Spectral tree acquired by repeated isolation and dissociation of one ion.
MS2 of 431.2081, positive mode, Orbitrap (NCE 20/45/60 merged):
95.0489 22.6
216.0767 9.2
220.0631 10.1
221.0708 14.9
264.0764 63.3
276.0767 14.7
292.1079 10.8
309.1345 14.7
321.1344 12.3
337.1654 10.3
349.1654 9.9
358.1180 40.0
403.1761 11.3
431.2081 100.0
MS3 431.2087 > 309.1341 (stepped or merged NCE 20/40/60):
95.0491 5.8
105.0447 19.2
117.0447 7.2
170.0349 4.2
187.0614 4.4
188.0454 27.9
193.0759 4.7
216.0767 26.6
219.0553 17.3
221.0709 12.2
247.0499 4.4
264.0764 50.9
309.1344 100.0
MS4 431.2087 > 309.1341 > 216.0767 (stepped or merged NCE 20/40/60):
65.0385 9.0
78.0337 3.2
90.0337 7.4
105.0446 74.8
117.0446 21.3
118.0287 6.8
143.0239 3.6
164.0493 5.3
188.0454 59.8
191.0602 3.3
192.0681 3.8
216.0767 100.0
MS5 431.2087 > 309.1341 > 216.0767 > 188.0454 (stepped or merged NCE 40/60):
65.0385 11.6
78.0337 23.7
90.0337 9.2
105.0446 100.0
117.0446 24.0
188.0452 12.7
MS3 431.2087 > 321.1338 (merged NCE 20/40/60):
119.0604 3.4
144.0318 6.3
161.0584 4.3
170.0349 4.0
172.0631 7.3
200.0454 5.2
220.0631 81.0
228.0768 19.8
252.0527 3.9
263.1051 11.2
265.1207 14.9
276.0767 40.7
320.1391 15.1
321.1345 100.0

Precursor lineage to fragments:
C25H27N4O3+ -(C8H10O)-> C17H17N4O2+
C25H27N4O3+ -(C7H10O)-> C18H17N4O2+
ADDUCT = [M+H]+
FORMULA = C25H26N4O3
SMILES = CCN(CC)c1nc2cc(C(=O)NCc3ccc(C)o3)ccc2c(=O)n1-c1ccccc1
